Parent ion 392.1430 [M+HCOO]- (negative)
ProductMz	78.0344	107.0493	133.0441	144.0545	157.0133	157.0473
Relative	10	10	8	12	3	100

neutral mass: 347.1445
formula: C18H19F2N3O2
precursor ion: C19H20F2N3O4-
smiles: c12ccc(OC(F)F)cc1CCCC2NC(=O)NCc1ccncc1
instrument: Bruker timsTOF Pro 2
collision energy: 60 eV
ccs: 194.3
